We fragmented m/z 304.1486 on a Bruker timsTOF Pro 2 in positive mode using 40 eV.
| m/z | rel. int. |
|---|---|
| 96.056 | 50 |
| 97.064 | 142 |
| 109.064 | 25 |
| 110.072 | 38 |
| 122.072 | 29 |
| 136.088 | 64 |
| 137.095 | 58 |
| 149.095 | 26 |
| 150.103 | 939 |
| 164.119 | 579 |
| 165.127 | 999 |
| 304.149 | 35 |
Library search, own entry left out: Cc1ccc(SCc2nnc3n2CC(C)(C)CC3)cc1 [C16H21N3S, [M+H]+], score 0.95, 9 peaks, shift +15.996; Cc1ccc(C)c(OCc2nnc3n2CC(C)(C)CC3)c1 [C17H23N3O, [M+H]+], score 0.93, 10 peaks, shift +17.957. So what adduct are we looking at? [M+H]+. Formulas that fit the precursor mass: C8H23ClFN7S (+1.7 ppm), C16H21N3OS (+2.6 ppm), C10H24Cl2FN5 (+6.7 ppm), C9H18FN9S (+7.7 ppm), C8H20ClF2N7O (+9.0 ppm); 29 CHNOPSFCl formulas within 10 ppm. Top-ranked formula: C16H21N3OS. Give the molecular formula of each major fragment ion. 164.119 C9H14N3+; 150.103 C8H12N3+; 136.088 C7H10N3+; 110.072 C5H8N3+; 96.056 C4H6N3+. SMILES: COc1ccccc1SCc1nnc2n1CC(C)(C)CC2. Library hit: 3-{[(2-methoxyphenyl)sulfanyl]methyl}-6,6-dimethyl-5H,6H,7H,8H-[1,2,4]triazolo[4,3-a]pyridine.
